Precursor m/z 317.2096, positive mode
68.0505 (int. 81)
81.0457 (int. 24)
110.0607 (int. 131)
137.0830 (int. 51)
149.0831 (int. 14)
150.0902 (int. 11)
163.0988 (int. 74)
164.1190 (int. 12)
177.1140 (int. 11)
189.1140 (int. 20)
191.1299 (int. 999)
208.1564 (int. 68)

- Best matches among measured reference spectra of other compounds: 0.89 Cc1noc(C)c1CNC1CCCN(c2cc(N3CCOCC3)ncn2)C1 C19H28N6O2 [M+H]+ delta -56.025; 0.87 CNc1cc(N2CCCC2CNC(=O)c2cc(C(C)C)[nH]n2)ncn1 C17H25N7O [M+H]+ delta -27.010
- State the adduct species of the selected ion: [M+H]+
- Formula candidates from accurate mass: C8H26ClFN10 (+2.8 ppm), C18H27F3O (+2.9 ppm), C16H24N6O (+3.7 ppm), C18H30F2S (-4.1 ppm), C21H26F2 (+6.5 ppm); 16 CHNOPSFCl formulas within 10 ppm
- Proposed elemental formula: C16H24N6O
- Proposed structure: c1(NC)cc(N2CCCC2CNCc2c(C)noc2C)ncn1
- Instrument: Bruker timsTOF Pro 2
- Which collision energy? 40 eV
